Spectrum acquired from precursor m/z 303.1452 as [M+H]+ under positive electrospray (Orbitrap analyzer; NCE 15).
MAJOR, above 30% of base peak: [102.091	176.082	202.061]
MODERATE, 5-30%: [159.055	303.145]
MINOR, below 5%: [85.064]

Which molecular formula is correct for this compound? C15H18N4O3
Top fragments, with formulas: 202.061 C10H8N3O2+, 176.082 C9H10N3O+, 159.055 C9H7N2O+, 102.091 C5H12NO+
Top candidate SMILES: O=C(NCc1nccnc1-c1ccoc1)NCC1CCCO1
